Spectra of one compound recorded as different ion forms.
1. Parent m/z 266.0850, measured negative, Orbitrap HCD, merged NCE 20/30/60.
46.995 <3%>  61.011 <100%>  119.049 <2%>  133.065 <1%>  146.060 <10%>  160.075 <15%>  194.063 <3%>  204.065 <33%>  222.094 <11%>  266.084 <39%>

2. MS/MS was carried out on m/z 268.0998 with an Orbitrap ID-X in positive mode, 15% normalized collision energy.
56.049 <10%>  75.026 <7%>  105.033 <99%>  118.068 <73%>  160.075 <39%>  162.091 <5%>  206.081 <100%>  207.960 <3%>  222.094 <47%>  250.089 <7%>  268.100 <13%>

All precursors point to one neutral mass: 267.0923 from 266.0850 as [M-H]-, 267.0925 from 268.0998 as [M+H]+.
FORMULA	C13H17NO3S
FRAGMENTS	from the [M-H]- precursor, 222.094 C12H16NOS-; 204.065 C11H10NO3-; 160.075 C10H10NO-; 146.060 C9H8NO-; 61.011 C2H5S-
SMILES	CCSCCC(NC(=O)c1ccccc1)C(=O)O
